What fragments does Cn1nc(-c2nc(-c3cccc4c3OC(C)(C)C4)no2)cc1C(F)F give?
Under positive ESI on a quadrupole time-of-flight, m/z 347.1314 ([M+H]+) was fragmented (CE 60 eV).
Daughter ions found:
80.037	71
81.045	121
84.025	52
111.036	28
159.037	999
CCS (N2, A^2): 178.0
